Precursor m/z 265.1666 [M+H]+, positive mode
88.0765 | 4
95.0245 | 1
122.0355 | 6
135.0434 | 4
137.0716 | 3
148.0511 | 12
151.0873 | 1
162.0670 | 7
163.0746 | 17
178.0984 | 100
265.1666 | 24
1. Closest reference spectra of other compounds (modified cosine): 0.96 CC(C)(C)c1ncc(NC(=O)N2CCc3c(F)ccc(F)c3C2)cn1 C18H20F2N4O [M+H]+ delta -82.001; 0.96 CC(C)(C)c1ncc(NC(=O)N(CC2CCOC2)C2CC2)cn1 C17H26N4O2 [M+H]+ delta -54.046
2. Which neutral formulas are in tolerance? C13H20N4O2 (+2.6 ppm), C11H25N2O3P (-3.6 ppm), C12H25ClN2O2 (-4.3 ppm), C8H21ClN8 (+5.9 ppm), C12H24O6 (+7.7 ppm); 7 CHNOPSFCl formulas within 10 ppm
3. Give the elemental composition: C13H20N4O2
4. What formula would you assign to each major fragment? 178.0984 C9H12N3O+; 162.0670 C8H8N3O+; 148.0511 C7H6N3O+; 122.0355 C5H4N3O+; 88.0765 C4H10NO+
5. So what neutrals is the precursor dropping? C4H9NO (morpholine) to 178.0984
6. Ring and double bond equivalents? 6
7. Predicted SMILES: CC(C)(C)c1ncc(NC(=O)N2CCOCC2)cn1
8. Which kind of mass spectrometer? Bruker timsTOF Pro 2
9. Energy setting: 20/40/60 eV combined
10. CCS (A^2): 169.4
